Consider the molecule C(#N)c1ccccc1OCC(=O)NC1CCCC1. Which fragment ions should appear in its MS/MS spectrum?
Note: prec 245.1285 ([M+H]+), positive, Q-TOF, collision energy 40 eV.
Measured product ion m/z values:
120.0446 (100, C7H6NO+), 132.0447 (78, C8H6NO+), 102.0342 (57, C7H4N+), 104.0498 (42, C7H6N+), 77.0391 (24, C6H5+), 130.0406 (14), 92.0493 (8, C6H6N+), 105.0336 (7, C7H5O+), 69.0700 (4, C5H9+), 75.0225 (3, C6H3+)
Ion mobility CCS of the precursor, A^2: 156.9
